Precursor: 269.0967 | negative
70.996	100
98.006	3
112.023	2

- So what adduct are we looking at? [M-H]-
- Which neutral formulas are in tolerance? C12H18N2O3S (+0.6 ppm), C15H14F4 (+3.0 ppm), C7H13F3N6O2 (-4.6 ppm); 29 CHNOPSFCl formulas within 10 ppm
- State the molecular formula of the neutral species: C12H18N2O3S
- Fragment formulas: 98.006 C4H4NS-
- Suggested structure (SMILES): Cc1nc(C)c(C(=O)NC(C)(C(=O)O)C(C)C)s1
- Chemical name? 2-[(2,4-dimethyl-1,3-thiazol-5-yl)formamido]-2,3-dimethylbutanoic acid
- MS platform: Bruker timsTOF Pro 2
- Which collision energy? 60 eV
- CCS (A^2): 165.3
